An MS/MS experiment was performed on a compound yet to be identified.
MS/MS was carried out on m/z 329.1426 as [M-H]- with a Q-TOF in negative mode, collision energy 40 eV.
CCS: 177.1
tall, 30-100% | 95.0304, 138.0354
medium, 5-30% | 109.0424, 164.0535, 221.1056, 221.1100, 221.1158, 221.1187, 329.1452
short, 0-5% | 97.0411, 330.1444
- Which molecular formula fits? C17H19FN4O2
- Can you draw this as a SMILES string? Cc1[nH]ncc1C(=O)N1CCCN(C(=O)c2ccc(F)cc2)CC1
